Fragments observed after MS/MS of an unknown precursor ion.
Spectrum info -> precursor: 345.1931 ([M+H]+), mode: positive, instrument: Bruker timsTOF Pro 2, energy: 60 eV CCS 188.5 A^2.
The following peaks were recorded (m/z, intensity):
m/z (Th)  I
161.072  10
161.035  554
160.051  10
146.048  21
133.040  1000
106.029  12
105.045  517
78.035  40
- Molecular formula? C18H24N4O3
- Identify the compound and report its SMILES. CCOc1nc2cc(C(=O)NC3C(=O)NCC3(CC)CC)ccc2[nH]1
